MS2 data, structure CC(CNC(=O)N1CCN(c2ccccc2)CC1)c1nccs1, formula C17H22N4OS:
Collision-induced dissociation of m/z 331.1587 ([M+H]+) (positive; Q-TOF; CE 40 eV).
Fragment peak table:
(98.007,9%)|(113.030,5%)|(118.066,2%)|(120.081,21%)|(126.038,83%)|(161.108,2%)|(163.124,40%)|(169.044,100%)|(189.103,4%)
Collision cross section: 184.0
